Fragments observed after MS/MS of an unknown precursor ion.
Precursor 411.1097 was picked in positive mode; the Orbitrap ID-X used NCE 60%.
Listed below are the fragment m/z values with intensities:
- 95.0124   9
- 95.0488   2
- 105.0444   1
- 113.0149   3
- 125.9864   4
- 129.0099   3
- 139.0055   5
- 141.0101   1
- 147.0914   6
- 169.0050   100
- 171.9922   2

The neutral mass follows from [M+H]+ as 411.1097 - 1.0073 = 410.1024 Da.
Elemental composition C22H19ClN2O4 (-2.2 ppm, RDBE 14), picked from 109 formulas within 5 ppm.
MS2 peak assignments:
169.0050 C8H6ClO2+, loss of C14H14N2O2
147.0914 C9H11N2+, loss of C13H9ClO4
125.9864 C6H3ClO+, loss of C16H17N2O3
113.0149 C6H6Cl+, loss of C16H14N2O4
95.0124 C5H3O2+, loss of C17H17ClN2O2
We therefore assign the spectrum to COc1ccc(Cl)cc1C(=O)Nc1ccc2c(c1)CCCN2C(=O)c1ccco1, a compound of formula C22H19ClN2O4.
